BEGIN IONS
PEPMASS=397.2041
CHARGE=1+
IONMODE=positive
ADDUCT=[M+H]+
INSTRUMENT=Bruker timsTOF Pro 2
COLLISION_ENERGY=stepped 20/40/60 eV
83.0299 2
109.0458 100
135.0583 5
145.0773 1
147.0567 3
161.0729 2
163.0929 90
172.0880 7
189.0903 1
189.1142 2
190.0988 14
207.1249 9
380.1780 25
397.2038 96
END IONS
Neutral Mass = 396.1962
Precursor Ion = C22H26FN4O2+
Fragments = 380.1780 C22H23FN3O2+, 163.0929 C11H12F+, 109.0458 C7H6F+
Formula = C22H25FN4O2
Rdbe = 12
Groups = amide, aniline nitrogen, benzene ring, pyridine, piperazine, aryl fluoride
Smiles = NC(=O)c1cccnc1N1CCN(C(=O)C2(c3cccc(F)c3)CCCC2)CC1
